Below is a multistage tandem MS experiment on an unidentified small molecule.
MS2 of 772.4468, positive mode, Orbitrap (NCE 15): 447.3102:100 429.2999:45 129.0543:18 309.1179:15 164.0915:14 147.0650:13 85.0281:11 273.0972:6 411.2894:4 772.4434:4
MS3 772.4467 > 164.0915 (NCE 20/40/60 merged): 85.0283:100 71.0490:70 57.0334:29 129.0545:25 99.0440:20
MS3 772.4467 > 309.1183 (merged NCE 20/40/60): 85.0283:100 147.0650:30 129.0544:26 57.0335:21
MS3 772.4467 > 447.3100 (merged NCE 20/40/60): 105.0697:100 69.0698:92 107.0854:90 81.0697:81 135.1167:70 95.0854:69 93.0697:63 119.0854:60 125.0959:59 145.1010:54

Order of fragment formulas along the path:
C39H66NO14+ -(C27H45NO5)-> C12H21O9+
C39H66NO14+ -(C12H23NO9)-> C27H43O5+
How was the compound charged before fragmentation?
[M+NH4]+
Neutral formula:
C39H62O14
What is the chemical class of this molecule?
Steroids and steroid derivatives
Suggested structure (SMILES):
C1C2C3CC(=O)C4CC(OC5OC(CO)C(O)C(O)C5OC5OC(C)C(O)C(O)C5O)CCC4(C)C3CCC2(C)C2(O)C1OC1(CCC(C)CO1)C2C
What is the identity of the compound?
25(R)-3
